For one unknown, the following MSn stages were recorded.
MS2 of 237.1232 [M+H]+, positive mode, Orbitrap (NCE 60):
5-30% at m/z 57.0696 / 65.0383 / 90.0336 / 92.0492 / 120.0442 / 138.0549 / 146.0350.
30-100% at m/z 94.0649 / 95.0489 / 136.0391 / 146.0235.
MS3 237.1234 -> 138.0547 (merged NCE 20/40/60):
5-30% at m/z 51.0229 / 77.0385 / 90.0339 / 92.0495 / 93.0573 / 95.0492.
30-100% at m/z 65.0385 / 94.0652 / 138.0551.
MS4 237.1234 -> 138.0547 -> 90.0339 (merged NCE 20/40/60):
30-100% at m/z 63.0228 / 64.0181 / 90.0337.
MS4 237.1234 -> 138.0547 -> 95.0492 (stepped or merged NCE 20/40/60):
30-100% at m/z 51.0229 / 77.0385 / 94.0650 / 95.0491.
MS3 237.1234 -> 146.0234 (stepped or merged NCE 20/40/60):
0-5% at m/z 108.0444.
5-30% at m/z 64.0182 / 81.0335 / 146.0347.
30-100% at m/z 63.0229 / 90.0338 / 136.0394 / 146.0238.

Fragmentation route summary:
C12H17N2O3+ -(C5H9NO)-> C7H8NO2+ -(CH4O2)-> C6H4N+
C12H17N2O3+ -(C5H9NO)-> C7H8NO2+ -(CHNO)-> C6H7O+
C12H17N2O3+ -(C4H13NO)-> C8H4NO2+
{"formula": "C12H16N2O3", "smiles": "CC(C)(C)NC(=O)Nc1cccc(C(=O)O)c1"}
